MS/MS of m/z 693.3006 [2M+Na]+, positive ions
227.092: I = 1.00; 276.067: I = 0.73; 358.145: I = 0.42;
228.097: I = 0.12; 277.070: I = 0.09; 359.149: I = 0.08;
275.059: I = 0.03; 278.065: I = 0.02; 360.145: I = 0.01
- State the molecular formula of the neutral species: C18H25NO3S
- Determine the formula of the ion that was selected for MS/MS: C36H50N2NaO6S2+
- SMILES: c1c(CS(=O)C2CCCCC2)cccc1NC(=O)C1CCCO1
- Title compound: N-{3-[(cyclohexanesulfinyl)methyl]phenyl}oxolane-2-carboxamide
- MS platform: Bruker timsTOF Pro 2
- Collision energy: 60 eV
- Collision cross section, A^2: 259.1
